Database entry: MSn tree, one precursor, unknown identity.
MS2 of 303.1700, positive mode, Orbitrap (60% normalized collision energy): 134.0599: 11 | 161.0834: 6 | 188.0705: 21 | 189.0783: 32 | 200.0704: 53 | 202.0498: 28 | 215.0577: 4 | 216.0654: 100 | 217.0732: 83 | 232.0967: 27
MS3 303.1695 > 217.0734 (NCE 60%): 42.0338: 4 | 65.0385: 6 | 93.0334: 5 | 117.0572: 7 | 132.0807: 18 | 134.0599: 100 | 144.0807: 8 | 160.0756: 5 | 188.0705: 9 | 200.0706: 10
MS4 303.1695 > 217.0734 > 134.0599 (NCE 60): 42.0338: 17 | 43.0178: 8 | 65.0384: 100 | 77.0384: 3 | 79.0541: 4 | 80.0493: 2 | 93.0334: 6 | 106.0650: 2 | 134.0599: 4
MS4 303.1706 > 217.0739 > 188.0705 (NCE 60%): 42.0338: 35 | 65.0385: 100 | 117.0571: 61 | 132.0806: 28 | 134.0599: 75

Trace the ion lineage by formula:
C17H23N2O3+ -(C5H12N)-> C12H11NO3+ -(CHO)-> C11H10NO2+
Which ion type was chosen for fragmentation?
[M+H]+
So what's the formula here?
C17H22N2O3
Compound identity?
5,8-dimethoxy-2-methyl-3-(1-pyrrolidinylmethyl)-4-quinolinol
Elucidated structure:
COc1ccc(OC)c2c(=O)c(CN3CCCC3)c(C)[nH]c12
